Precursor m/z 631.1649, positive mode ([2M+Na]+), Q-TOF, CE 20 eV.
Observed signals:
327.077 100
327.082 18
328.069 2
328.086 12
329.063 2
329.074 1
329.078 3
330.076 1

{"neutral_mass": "304.0882", "formula": "C15H16N2O3S"}
